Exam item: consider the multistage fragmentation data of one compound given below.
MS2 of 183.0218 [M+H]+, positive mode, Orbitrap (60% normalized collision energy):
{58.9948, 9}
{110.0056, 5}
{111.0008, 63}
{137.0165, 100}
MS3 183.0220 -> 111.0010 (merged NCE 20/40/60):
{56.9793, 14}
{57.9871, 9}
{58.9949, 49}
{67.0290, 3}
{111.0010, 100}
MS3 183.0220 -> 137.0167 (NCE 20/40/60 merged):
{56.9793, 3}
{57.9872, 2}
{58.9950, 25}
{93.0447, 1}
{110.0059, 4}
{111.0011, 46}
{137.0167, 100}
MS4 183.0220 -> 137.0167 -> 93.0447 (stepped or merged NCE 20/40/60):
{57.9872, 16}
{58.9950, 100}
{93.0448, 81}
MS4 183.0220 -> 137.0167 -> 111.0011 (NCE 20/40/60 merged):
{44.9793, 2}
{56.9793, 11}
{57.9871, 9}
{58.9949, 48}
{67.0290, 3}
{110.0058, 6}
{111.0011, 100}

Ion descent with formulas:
C7H7N2O2S+ -(CH2O2)-> C6H5N2S+ -(CS)-> C5H5N2+
C7H7N2O2S+ -(CH2O2)-> C6H5N2S+ -(C2H2)-> C4H3N2S+
FORMULA: C7H6N2O2S
SMILES: O=C([O-])Cc1c[n+]2ccsc2[nH]1
